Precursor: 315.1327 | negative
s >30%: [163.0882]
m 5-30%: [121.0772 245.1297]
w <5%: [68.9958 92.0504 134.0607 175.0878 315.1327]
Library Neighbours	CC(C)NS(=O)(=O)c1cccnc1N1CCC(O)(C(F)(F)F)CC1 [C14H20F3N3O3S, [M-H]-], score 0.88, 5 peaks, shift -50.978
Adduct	[M-H]-
Neutral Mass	316.1399
Formula	C15H19F3N2O2
Precursor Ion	C15H18F3N2O2-
Fragments	245.1297 C14H17N2O2-, 175.0878 C10H11N2O-, 163.0882 C9H11N2O-, 121.0772 C7H9N2-, 92.0504 C6H6N-
Groups	amide, alcohol, tertiary amine, benzene ring, piperidine, trifluoromethyl
Smiles	CC(=O)Nc1ccccc1CN1CCC(O)(C(F)(F)F)CC1
Instrument	Bruker timsTOF Pro 2
Collision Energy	20/40/60 eV combined
Ccs	163.5
